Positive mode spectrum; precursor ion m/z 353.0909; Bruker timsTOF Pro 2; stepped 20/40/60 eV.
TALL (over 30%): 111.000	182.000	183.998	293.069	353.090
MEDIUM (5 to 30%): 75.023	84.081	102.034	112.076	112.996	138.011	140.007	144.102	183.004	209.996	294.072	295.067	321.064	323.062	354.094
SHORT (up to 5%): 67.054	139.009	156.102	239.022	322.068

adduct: [M+H]+
formula: C16H17ClN2O5
smiles: COC(=O)C1CCN(C(=O)Cn2c(=O)oc3cc(Cl)ccc32)CC1
